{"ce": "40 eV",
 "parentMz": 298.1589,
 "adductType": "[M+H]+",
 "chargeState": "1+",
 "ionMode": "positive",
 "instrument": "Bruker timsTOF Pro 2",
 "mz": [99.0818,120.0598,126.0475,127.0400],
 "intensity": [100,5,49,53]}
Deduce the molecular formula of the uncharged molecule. C14H23N3O2S. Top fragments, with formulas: 99.0818 C6H11O+. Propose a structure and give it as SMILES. Cc1cnc(C(C)NC(=O)N(C)CC2CCOCC2)s1.
